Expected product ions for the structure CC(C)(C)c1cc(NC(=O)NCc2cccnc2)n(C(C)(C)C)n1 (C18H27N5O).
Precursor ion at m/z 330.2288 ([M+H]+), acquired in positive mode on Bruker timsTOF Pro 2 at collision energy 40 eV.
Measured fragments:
80.0501 | 10 (C5H6N+)
84.0559 | 17
92.0499 | 100 (C6H6N+)
109.0765 | 47 (C6H9N2+)
110.0347 | 6
135.0562 | 98 (C7H7N2O+)
139.1093 | 2
140.1189 | 93 (C7H14N3+)
152.1198 | 4
166.0981 | 58 (C8H12N3O+)
175.0983 | 7 (C9H11N4+)
231.1604 | 32 (C13H19N4+)
257.1392 | 19 (C14H17N4O+)
274.1674 | 11 (C14H20N5O+)
